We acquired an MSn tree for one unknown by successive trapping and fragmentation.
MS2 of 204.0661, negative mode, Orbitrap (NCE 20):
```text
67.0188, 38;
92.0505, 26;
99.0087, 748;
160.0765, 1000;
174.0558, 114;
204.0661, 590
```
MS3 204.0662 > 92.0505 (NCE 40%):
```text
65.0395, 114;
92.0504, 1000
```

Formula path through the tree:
C11H10NO3- -(C5H4O3)-> C6H6N-
{"adduct": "[M-H]-", "formula": "C11H11NO3", "smiles": "c1ccccc1N1CC(C(=O)O)CC1=O"}
